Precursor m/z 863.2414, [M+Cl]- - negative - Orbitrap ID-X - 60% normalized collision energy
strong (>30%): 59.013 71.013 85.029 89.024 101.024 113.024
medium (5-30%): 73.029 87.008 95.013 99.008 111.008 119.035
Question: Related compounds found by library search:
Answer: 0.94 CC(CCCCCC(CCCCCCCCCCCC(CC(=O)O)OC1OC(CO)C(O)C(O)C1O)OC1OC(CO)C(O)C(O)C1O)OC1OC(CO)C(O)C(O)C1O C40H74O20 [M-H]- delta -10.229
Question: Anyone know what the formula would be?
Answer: C30H52O26
Question: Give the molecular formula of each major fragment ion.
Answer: 113.024 C5H5O3-; 101.024 C4H5O3-; 89.024 C3H5O3-; 71.013 C3H3O2-; 59.013 C2H3O2-
Question: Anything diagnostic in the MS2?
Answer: 113.024 = hexuronic-acid or hexose ring fragment, 59.013 = acetate or sugar cross-ring ion
Question: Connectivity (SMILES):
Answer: OCC1OC(OC2(COC3(COC4(COC5(CO)OC(CO)C(O)C5O)OC(CO)C(O)C4O)OC(CO)C(O)C3O)OC(CO)C(O)C2O)C(O)C(O)C1O
Question: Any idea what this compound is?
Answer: 1F-Fructofuranosylnystose
Question: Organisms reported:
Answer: Saussurea costus, Allium cepa
